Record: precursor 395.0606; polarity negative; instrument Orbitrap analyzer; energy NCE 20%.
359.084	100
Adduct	[M+Cl]-
Formula	C15H21ClN2O4S
Rdbe	6
Smiles	CC(NS(=O)(=O)c1ccc(Cl)cc1)C(=O)NCC1(O)CCCC1
